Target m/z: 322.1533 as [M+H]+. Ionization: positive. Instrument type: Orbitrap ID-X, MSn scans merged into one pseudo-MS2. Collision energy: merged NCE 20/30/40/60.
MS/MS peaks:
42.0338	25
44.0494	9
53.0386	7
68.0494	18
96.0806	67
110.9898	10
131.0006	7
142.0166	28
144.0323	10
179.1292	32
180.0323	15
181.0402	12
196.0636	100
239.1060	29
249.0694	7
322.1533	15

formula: C14H20ClN7
groups: tertiary amine; piperidine; pyrimidine; aryl chloride
smiles: CN(c1ncc(Cl)cn1)C1CCN(Cc2ncnn2C)CC1
